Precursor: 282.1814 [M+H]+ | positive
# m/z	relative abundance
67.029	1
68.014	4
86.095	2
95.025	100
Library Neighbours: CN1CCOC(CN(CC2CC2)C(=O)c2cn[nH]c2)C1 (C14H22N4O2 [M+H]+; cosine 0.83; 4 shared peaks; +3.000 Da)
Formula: C14H23N3O3
Smiles: CCCC(C)(NC(=O)c1cnn(C(C)(C)C)c1)C(=O)O
Name: 2-[(1-tert-butyl-1H-pyrazol-4-yl)formamido]-2-methylpentanoic acid
Instrument: Bruker timsTOF Pro 2
Collision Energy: 60 eV
Ccs: 170.8
